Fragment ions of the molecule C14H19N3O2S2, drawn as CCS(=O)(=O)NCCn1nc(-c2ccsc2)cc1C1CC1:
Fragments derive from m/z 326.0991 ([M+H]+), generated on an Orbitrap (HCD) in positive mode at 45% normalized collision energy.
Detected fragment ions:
44.049 (78), 72.081 (3), 90.001 (2), 108.011 (6), 136.043 (71), 163.033 (6), 189.048 (3), 190.056 (2), 191.064 (100), 203.064 (25), 204.072 (4), 217.079 (5), 231.083 (5), 234.106 (3), 326.099 (17)
